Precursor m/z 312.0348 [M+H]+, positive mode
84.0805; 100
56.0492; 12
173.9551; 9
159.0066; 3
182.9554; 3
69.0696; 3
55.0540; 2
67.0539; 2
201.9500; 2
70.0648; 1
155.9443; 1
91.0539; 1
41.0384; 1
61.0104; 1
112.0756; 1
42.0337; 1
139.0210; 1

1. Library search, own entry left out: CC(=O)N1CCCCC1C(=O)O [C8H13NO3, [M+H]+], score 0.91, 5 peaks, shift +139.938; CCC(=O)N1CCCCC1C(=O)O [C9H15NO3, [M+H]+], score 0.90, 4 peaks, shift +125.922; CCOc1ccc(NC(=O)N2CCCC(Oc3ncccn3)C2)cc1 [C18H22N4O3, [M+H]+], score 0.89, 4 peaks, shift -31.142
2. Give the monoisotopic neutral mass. 311.0269
3. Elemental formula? C12H14BrN3O2
4. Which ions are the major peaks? 84.0805 C5H10N+; 56.0492 C3H6N+
5. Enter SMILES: O=C(NC1CCCCNC1=O)c1ccc(Br)cn1
6. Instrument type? Orbitrap ID-X
7. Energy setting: 60% (normalized)
